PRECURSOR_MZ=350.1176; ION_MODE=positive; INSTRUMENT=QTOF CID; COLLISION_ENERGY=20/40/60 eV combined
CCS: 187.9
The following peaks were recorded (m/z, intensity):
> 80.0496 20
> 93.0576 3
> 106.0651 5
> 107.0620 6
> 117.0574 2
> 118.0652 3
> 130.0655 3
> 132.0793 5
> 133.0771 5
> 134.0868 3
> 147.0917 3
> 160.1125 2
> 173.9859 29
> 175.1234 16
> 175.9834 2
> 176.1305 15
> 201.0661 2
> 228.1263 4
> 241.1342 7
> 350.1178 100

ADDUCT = [M+H]+
FORMULA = C16H19N3O4S
SMILES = n1ccc(C2CCCCCN2C(=O)c2coc(S(N)(=O)=O)c2)cc1
NAME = 4-[2-(pyridin-4-yl)azepane-1-carbonyl]furan-2-sulfonamide
